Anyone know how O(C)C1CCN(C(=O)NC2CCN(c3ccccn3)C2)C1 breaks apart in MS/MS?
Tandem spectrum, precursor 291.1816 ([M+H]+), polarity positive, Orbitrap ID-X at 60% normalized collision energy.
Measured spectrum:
       mz rel. int. Annotation
 190.0975        50 C10H12N3O+
 147.0916       100  C9H11N2+
 145.0759        28   C9H9N2+
 132.0681        31   C8H8N2+
 119.0602        17   C7H7N2+
 100.0391        36  C4H6NO2+
  96.0442        25   C5H6NO+
  70.0649        18    C4H8N+
